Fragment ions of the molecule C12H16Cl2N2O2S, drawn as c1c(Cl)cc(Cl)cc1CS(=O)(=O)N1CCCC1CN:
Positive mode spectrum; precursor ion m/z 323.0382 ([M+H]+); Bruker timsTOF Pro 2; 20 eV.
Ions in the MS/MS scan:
│ Product m/z │ height │
│ 323.039 │ 1000 │
│ 118.033 │ 967 │
│ 242.050 │ 797 │
│ 158.977 │ 723 │
│ 306.012 │ 249 │
│ 147.059 │ 195 │
│ 84.081 │ 132 │
│ 99.093 │ 28 │
│ 241.042 │ 22 │
│ 82.066 │ 21 │
CCS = 168.0
